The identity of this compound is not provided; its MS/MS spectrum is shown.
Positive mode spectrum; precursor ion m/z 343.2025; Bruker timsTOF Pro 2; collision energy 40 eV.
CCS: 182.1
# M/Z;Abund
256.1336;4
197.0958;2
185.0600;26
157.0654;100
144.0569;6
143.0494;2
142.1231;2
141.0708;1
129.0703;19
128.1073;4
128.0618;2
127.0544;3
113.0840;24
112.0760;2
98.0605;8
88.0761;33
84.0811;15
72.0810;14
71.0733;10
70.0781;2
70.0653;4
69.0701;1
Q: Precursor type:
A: [M+H]+
Q: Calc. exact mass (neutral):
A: 342.1943
Q: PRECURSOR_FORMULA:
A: C20H27N2O3+
Q: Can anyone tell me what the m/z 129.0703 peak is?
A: C10H9+
Q: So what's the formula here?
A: C20H26N2O3
Q: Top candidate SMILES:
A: c12ccccc1c(OCC(=O)NCC(C)(C)N1CCOCC1)ccc2
